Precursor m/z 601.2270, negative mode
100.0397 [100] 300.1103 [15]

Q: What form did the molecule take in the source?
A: [2M-H]-
Q: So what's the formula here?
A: C14H15N5O3
Q: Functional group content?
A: carboxylic acid; urea; pyridine; pyrazole
Q: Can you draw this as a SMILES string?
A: O=C(O)C1CN(C(=O)NCc2ccnc(-n3cccn3)c2)C1
Q: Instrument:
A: Bruker timsTOF Pro 2
Q: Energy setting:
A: 40 eV
Q: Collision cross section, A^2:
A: 236.0
